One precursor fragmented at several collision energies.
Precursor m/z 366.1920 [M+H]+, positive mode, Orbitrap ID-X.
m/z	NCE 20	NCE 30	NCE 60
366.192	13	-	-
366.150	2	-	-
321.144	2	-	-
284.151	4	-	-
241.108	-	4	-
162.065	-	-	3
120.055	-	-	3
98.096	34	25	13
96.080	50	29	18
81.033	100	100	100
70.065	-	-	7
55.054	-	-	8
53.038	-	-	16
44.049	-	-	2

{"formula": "C20H23N5O2", "smiles": "CN1CCC(N(Cc2ccco2)C(=O)c2cccc(-n3cccn3)n2)CC1"}
